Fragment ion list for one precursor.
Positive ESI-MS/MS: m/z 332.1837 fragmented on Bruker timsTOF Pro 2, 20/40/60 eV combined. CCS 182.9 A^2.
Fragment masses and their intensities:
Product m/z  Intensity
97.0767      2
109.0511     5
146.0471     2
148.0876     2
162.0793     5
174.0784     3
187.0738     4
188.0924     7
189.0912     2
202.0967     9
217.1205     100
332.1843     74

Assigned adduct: [M+H]+. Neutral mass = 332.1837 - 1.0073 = 331.1764 Da.
Only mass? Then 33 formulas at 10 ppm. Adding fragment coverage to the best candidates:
C12H22FN7O3 -1.2 ppm, 87%
C15H21N7O2 +2.3 ppm, 100%
C19H25NO4 -5.8 ppm, 90%
C13H20F3N7 +9.6 ppm, 89%
Fragment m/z 162.0793 (C7H8N5+) is derivable from C15H21N7O2 only; C19H25NO4 lacks the atoms for it.
Fragments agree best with C15H21N7O2, which has 9 rings plus double bonds and a +2.3 ppm error.
The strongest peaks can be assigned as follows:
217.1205 C10H13N6+, loss of C5H9NO2
188.0924 C9H10N5+, loss of C6H12N2O2
187.0738 C8H7N6+, loss of C7H15NO2
174.0784 C8H8N5+, loss of C7H14N2O2
162.0793 C7H8N5+, loss of C8H14N2O2
Structural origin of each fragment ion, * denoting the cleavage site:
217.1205 *CN1CCN(c2cncc3ncnn23)CC1
188.0924 *CCN(CC*)c1cncc2ncnn12
The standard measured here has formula C15H21N7O2 and structure O=C(CN1CCN(c2cncc3ncnn23)CC1)N1CCOCC1.
